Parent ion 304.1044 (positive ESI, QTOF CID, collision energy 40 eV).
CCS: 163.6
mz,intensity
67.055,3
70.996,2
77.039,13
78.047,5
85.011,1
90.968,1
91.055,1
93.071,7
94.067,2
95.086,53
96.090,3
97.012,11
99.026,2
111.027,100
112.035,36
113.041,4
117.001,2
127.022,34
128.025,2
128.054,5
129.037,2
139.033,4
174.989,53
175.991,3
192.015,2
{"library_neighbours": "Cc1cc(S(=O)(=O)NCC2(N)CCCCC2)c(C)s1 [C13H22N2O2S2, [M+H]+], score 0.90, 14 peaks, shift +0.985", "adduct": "[M+H]+", "neutral_mass": "303.0963", "formula": "C13H21NO3S2", "precursor_ion": "C13H22NO3S2+", "fragments": "174.989 C6H7O2S2+, 112.035 C6H8S+, 111.027 C6H7S+, 97.012 C5H5S+, 95.086 C7H11+, 93.071 C7H9+, 78.047 C6H6+, 77.039 C6H5+", "smiles": "Cc1cc(S(=O)(=O)NC2CCCCC2CO)c(C)s1"}
